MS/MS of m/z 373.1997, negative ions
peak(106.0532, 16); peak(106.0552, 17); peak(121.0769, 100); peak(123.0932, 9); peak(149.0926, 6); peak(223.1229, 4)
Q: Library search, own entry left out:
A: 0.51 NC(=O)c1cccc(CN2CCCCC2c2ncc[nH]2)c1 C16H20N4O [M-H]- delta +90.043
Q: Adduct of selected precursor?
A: [M-H]-
Q: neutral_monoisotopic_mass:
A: 374.2066
Q: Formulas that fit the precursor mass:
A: C18H26N6O3 (+0.9 ppm), C12H32Cl2N8O (-1.7 ppm), C12H27N10O2P (+3.7 ppm), C13H24F2N10O (-8.8 ppm); 60 CHNOPSFCl formulas within 10 ppm
Q: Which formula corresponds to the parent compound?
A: C18H26N6O3
Q: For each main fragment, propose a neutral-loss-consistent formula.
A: 123.0932 C7H11N2-; 121.0769 C7H9N2-; 106.0552 C6H6N2-
Q: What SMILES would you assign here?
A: c1(=O)cc(N2CCC(NC(=O)Cc3cc(CC)nn3C)C2)n(C)c(=O)n1C
Q: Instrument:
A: Bruker timsTOF Pro 2
Q: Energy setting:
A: 60 eV
Q: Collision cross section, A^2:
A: 197.6
